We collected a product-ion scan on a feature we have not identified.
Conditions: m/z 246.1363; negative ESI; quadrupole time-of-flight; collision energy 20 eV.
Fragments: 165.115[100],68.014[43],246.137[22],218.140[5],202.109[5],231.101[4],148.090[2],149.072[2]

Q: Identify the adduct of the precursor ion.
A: [M-H]-
Q: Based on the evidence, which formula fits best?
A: C12H17N5O
Q: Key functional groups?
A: tertiary amine, piperidine
Q: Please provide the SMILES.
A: C1CCCC(c2n[nH]c(C)n2)N1Cc1ccon1
